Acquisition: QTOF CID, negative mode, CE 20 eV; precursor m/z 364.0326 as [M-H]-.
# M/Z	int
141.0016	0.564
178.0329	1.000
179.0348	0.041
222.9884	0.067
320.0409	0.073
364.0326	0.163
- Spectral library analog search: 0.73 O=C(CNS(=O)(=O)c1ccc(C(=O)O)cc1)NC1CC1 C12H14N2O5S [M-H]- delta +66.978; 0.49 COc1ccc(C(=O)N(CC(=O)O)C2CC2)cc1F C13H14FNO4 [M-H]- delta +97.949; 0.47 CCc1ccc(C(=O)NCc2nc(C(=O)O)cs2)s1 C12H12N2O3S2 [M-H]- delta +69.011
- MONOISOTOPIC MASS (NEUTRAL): 365.0392
- Give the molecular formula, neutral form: C16H15NO5S2
- Annotated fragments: 320.0409 C15H14NO3S2-; 178.0329 C9H8NOS-; 141.0016 C6H5O2S-
- Write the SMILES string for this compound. O=C(O)C1CCCN1C(=O)c1ccc(S(=O)(=O)c2ccccc2)s1
